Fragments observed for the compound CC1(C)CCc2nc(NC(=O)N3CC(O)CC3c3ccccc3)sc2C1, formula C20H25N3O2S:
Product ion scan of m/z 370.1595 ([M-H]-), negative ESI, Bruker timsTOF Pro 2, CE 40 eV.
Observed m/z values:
{"peakList": {"370.158": 50, "181.081": 100, "179.065": 4, "166.069": 12, "160.077": 3, "154.069": 4, "154.065": 2, "150.998": 2, "144.081": 7, "142.066": 8, "118.066": 12}}
Ion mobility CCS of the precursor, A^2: 213.5
